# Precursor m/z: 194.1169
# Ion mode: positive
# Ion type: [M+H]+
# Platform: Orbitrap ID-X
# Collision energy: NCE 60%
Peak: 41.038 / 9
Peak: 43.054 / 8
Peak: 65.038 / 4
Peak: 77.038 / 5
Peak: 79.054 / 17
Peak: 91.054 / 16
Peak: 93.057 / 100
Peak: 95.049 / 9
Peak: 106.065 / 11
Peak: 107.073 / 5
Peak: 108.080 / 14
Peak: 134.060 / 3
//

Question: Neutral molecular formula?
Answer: C11H15NO2
Question: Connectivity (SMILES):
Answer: Cc1c(NC(C)C)cccc1C(=O)O
